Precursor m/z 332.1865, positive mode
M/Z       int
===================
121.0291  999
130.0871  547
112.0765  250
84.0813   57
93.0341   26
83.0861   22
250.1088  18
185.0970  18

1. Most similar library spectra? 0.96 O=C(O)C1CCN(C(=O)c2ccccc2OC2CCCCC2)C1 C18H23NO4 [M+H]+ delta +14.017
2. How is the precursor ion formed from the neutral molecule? [M+H]+
3. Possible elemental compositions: C16H26FNO5 (-0.8 ppm), C19H25NO4 (+2.6 ppm), C17H22FN5O (-4.9 ppm), C16H29NO4S (-7.6 ppm); 27 CHNOPSFCl formulas within 10 ppm
4. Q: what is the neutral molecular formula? C19H25NO4
5. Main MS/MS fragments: 130.0871 C6H12NO2+; 121.0291 C7H5O2+; 112.0765 C6H10NO+; 84.0813 C5H10N+
6. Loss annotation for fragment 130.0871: C13H14O2
7. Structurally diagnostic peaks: 84.0813 = tetrahydropyridinium (piperidine type)
8. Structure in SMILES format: O=C(O)C1CCN(C(=O)c2ccccc2OC2CCCCC2)CC1
9. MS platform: Bruker timsTOF Pro 2
10. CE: 40 eV
11. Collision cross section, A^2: 181.1
